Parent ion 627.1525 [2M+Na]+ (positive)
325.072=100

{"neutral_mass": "302.0822", "formula": "C16H15ClN2O2", "instrument": "Bruker timsTOF Pro 2", "collision_energy": "20 eV", "ccs": "232.4"}
